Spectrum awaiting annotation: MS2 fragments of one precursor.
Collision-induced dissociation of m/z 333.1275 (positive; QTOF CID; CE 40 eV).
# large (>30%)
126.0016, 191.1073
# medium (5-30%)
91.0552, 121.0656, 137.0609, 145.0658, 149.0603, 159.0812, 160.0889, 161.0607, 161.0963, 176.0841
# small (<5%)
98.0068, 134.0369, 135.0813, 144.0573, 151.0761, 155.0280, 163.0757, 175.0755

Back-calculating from [M+H]+, 333.1275 - 1.0073 yields a neutral mass of 332.1202 Da.
Formula: C17H20N2O3S, +2.3 ppm, RDBE 9 (one of 74 candidates at 10 ppm).
Main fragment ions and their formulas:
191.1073 C12H15O2+, loss of C5H6N2OS
176.0841 C11H12O2+, loss of C6H9N2OS
160.0889 C11H12O+, loss of C6H9N2O2S
126.0016 C5H4NOS+, loss of C12H17NO2
121.0656 C8H9O+, loss of C9H12N2O2S
Observed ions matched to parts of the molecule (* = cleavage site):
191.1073 *CCCC(*)c1cc(OC)ccc1OC
176.0841 *CCC(*)c1cc(OC)ccc1OC
126.0016 *C(=O)c1csc(C)n1
Record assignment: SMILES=COc1ccc(OC)c(C2CCCN2C(=O)c2csc(C)n2)c1; formula=C17H20N2O3S
No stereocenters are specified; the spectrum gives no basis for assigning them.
